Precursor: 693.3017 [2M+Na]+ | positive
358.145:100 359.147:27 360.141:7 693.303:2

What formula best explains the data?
C18H25NO3S
Elemental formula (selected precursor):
C36H50N2NaO6S2+
Note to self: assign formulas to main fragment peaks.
358.145 C18H25NNaO3S+
Index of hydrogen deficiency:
7
Instrument:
Bruker timsTOF Pro 2
Collision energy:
stepped 20/40/60 eV
Collision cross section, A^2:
272.4
